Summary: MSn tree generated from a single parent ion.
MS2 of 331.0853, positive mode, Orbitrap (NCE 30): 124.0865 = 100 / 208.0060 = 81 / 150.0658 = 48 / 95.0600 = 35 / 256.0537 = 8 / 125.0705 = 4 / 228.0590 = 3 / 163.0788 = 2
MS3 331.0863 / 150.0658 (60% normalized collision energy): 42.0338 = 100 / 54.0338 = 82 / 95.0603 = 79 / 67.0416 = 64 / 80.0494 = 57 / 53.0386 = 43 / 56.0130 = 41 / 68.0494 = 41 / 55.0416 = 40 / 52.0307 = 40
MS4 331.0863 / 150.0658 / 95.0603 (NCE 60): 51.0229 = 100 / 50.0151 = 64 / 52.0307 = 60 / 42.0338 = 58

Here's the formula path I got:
C15H15N4O3S+, minus C8H7NO2S gives C7H8N3O+, minus C2HNO gives C5H7N2+
Adduct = [M+H]+
Formula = C15H14N4O3S
Smiles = COC(=O)c1cc2[nH]c(C(=O)N3Cc4cnn(C)c4C3)cc2s1
